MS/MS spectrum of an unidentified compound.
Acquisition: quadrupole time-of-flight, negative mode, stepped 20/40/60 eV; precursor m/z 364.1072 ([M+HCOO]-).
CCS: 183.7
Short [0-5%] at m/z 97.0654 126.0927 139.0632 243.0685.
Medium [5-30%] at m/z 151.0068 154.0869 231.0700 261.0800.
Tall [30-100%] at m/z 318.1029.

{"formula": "C16H18ClN3O2", "groups": "amide; aniline nitrogen; nitrile; benzene ring; pyrrolidine; aryl chloride", "smiles": "CNC(=O)C12CCOCC1CN(c1cc(Cl)ccc1C#N)C2"}
